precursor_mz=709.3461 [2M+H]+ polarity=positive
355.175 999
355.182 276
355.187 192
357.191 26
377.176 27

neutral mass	354.1692
formula	C19H22N4O3
fragments	355.175 C19H23N4O3+
instrument	Bruker timsTOF Pro 2
collision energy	20 eV
ccs	249.4
